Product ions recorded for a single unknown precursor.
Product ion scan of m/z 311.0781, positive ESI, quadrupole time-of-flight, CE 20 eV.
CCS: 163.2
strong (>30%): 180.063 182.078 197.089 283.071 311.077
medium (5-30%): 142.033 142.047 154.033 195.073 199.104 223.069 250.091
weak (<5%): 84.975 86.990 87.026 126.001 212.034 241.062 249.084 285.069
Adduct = [M+H]+
Formula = C13H12F2N4OS
Smiles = O=C(NC1CCN(c2c(F)cccc2F)C1)c1csnn1
